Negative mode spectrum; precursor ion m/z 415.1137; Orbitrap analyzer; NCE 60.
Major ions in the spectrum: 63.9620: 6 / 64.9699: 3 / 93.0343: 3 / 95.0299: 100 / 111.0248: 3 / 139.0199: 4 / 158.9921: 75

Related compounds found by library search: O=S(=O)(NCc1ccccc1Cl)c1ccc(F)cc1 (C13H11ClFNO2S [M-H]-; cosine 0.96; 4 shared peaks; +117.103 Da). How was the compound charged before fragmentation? [M-H]-. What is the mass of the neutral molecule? 416.1206. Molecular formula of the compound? C21H21FN2O4S. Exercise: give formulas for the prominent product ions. 158.9921 C6H4FO2S-, 95.0299 C6H4F-, 64.9699 HO2S-, 63.9620 O2S-. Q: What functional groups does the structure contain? carboxylic acid; sulfonamide; benzene ring; indole; aryl fluoride. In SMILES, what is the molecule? CN(C1CCc2c(CC(=O)O)c3ccccc3n2C1)S(=O)(=O)c1ccc(F)cc1.
